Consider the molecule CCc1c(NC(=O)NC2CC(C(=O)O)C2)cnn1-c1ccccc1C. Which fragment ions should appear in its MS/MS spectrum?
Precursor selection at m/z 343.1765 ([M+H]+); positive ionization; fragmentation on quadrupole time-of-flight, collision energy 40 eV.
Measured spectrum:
peak_list = {228.1139: 100, 213.0904: 27, 185.1063: 20, 158.0958: 9, 200.0824: 7, 170.0824: 6, 200.1187: 6, 146.0971: 4}
CCS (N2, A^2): 189.3
